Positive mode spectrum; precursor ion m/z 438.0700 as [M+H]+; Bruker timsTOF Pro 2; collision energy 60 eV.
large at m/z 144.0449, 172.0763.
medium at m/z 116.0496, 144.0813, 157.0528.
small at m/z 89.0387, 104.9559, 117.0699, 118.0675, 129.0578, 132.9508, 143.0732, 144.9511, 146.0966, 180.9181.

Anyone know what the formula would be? C19H20ClN3O3S2
Any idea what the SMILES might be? Clc1ccc(S(=O)(=O)N2CCN(C(=O)c3cn(CC)c4ccccc34)CC2)s1
Compound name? 3-{4-[(5-chlorothiophen-2-yl)sulfonyl]piperazine-1-carbonyl}-1-ethyl-1H-indole
